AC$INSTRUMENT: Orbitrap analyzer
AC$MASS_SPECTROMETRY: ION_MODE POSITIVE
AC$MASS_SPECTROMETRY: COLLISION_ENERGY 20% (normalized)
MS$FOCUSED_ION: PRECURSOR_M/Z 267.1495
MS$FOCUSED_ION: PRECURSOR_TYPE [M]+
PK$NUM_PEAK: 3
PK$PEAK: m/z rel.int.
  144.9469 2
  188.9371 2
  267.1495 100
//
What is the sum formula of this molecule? C17H19N2O+
